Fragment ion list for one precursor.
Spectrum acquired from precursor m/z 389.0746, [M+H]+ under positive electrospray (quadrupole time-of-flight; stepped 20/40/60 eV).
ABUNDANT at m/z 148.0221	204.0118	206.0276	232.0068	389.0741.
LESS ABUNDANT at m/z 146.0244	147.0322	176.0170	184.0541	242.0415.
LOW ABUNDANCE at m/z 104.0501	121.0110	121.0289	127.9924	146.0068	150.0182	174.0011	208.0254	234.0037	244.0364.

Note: [M+H]+ assumed; M = 389.0746 - 1.0073 = 388.0673 Da.
10 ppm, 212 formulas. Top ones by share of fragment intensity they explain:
C14H17FN4O4S2 -0.5 ppm, 100%
C19H11F3N2O4 +0.6 ppm, 100%
C15H10F2N8OS +1.8 ppm, 100%
C15H21N2O4PS2 -1.8 ppm, 100%
C17H16N4O3S2 +2.4 ppm, 100%
C17H16N4O3S2 and C19H11F3N2O4 explain the fragments about equally well. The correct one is C17H16N4O3S2 (+2.4 ppm, RDBE 12).
Proposed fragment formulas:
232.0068 C11H6NO3S+, loss of C6H11N3S
206.0276 C10H8NO2S+, loss of C7H9N3OS
204.0118 C10H6NO2S+, loss of C7H11N3OS
184.0541 C7H10N3OS+, loss of C10H7NO2S
176.0170 C9H6NOS+, loss of C8H11N3O2S
148.0221 C8H6NS+, loss of C9H11N3O3S
Which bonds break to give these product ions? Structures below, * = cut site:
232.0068 *C(=O)c1cnc(-c2ccc3c(c2)OCO3)s1
206.0276 *c1cnc(-c2ccc3c(c2)OCO3)s1
204.0118 *c1cnc(-c2ccc3c(c2)OCO3)s1
184.0541 *C(=O)Nc1nnc(C(C)(C)C)s1
What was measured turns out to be CC(C)(C)c1nnc(NC(=O)c2cnc(-c3ccc4c(c3)OCO4)s2)s1, i.e. C17H16N4O3S2.
